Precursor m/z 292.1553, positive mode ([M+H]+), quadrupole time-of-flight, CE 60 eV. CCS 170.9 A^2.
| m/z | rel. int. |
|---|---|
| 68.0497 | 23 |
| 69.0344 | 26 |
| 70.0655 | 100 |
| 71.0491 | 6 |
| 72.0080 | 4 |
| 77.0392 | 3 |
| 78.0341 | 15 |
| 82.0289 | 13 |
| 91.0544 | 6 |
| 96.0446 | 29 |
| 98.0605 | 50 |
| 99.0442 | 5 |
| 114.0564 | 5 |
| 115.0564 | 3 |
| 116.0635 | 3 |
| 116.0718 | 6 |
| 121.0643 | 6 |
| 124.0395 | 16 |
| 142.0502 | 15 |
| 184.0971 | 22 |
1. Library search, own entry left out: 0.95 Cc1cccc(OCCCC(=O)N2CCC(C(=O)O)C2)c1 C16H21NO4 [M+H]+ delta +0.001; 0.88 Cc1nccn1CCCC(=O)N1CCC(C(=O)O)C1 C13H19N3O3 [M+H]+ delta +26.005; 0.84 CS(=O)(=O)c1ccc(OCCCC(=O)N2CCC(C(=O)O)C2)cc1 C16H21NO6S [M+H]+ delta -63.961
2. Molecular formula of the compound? C16H21NO4
3. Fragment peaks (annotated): 98.0605 C5H8NO+; 96.0446 C5H6NO+; 70.0655 C4H8N+; 69.0344 C4H5O+; 68.0497 C4H6N+
4. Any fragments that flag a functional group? 70.0655 = pyrrolinium (proline/pyrrolidine immonium)
5. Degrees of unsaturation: 7
6. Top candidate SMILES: O=C(O)C1CCN(C(=O)CCCOc2ccccc2C)C1
